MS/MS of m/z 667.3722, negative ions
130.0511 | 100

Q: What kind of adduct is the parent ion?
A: [2M-H]-
Q: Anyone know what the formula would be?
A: C18H26N2O4
Q: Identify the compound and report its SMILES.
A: CCC(C)(C)c1ccc(CNC(=O)N2CCOC(C(=O)O)C2)cc1
Q: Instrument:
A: Bruker timsTOF Pro 2
Q: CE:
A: 60 eV
Q: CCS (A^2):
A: 249.8
